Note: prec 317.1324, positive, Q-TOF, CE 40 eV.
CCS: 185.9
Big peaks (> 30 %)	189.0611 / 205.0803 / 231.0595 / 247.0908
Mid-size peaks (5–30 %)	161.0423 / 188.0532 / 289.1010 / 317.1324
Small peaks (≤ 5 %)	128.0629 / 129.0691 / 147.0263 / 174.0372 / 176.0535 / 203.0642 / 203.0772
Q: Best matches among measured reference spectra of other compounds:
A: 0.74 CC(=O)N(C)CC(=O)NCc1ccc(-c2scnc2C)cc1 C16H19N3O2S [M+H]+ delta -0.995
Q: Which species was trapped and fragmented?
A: [M+H]+
Q: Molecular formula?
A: C17H20N2O2S
Q: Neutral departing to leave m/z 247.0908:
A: C4H6O
Q: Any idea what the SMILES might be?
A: Cc1ncsc1-c1ccc(CNC(=O)CC2(O)CCC2)cc1
